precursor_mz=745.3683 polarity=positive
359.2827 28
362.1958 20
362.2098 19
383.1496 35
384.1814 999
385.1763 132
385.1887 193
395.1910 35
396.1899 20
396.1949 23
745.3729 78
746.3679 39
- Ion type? [2M+Na]+
- Neutral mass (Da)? 361.1903
- Molecular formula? C21H23N5O
- MS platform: Bruker timsTOF Pro 2
- Which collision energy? 20 eV
- CCS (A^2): 271.9
